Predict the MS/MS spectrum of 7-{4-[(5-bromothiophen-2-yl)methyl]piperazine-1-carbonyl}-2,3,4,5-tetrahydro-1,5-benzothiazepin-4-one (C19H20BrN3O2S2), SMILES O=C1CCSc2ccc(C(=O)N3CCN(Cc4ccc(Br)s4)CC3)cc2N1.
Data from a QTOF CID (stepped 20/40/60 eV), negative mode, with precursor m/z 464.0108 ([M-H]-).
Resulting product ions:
{148.993, 0.03} "C7H3NOS-", {218.014, 0.03}, {260.051, 1.00} "C12H10N3O2S-", {435.979, 0.48} "C17H15BrN3O2S2-", {435.991, 0.09} "C18H17BrN2O2S2-", {464.010, 0.65} "C19H19BrN3O2S2-"
Ion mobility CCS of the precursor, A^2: 215.8
